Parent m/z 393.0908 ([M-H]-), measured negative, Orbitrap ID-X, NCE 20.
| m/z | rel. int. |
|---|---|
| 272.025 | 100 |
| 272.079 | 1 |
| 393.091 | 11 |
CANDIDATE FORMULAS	C21H18N2O4S (-1.7 ppm), C10H14F3N10O2P (-2.6 ppm), C11H14ClF3N10O (-3.0 ppm), C13H16F6N2O5 (+4.4 ppm); 97 CHNOPSFCl formulas within 5 ppm
FORMULA	C21H18N2O4S
SMILES	COc1ccc(CN(C2=NS(=O)(=O)c3ccccc32)c2ccc(O)cc2)cc1
